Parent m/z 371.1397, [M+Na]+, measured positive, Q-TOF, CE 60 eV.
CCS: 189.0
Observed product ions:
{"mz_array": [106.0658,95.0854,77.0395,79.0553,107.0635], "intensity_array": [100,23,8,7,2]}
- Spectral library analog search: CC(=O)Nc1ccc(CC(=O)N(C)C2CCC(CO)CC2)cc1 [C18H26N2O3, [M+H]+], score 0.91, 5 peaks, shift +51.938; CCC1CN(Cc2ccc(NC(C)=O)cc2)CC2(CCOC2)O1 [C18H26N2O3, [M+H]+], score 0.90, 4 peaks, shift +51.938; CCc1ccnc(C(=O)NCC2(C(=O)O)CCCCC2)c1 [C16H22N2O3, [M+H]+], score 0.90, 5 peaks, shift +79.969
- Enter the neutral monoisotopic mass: 348.1508
- Formulas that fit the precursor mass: C18H24N2O3S (-0.8 ppm), C13H24F4N2O2S (+2.9 ppm), C14H25F4O3P (+7.9 ppm); 65 CHNOPSFCl formulas within 10 ppm
- Molecular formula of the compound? C18H24N2O3S
- Assigned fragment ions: 106.0658 C7H8N+, 95.0854 C7H11+, 77.0395 C6H5+
- Class-specific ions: 77.0395 = phenyl
- What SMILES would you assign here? O=S(=O)(Cc1ccc(NC(=O)C2CC3CCC2C3)cc1)NCC=C
